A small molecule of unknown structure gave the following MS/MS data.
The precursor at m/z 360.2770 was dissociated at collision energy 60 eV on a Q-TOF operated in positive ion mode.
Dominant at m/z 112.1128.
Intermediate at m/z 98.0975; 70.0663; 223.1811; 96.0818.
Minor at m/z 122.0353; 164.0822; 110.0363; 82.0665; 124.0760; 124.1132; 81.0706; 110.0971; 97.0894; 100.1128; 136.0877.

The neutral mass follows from [M+H]+ as 360.2770 - 1.0073 = 359.2697 Da.
Got 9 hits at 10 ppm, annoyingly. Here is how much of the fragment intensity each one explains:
C17H34FN5O2 +0.2 ppm, 96%
C18H38N3O2P -1.2 ppm, 94%
C20H33N5O +3.4 ppm, 100%
C17H37N5OS -6.0 ppm, 94%
Final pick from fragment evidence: C20H33N5O, at +3.4 ppm, RDBE 7.
Peak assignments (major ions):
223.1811 C13H23N2O+, loss of C7H11N3
122.0353 C5H4N3O+, loss of C15H30N2
112.1128 C7H14N+, loss of C13H20N4O
98.0975 C6H12N+, loss of C14H22N4O
96.0818 C6H10N+, loss of C14H24N4O
70.0663 C4H8N+, loss of C16H26N4O
Likely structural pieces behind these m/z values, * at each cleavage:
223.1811 *C(=O)N1CCCC(CN2CCC(C)CC2)C1
122.0353 *Cn1cc(NC(*)=O)cn1
112.1128 *CN1CCC(C)CC1
98.0975 *N1CCC(C)CC1
Formula C20H33N5O - structure N(C(=O)N1CCCC(CN2CCC(C)CC2)C1)c1cnn(CC2CC2)c1.
